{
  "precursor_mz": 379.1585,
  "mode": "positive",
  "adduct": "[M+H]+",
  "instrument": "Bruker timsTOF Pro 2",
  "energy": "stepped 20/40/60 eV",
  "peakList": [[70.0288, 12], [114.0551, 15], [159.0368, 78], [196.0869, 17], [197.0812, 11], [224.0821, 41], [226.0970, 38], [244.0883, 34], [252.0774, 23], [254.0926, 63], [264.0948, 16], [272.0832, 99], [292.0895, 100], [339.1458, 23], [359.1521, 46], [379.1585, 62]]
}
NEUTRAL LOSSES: FH (hydrogen fluoride) to 359.1521, C4H9NO (morpholine) to 292.0895
FORMULA: C18H20F2N4O3
SMILES: C1CN(C(=O)c2cc(NC(=O)c3cn(C)nc3C(F)F)ccc2C)CCO1
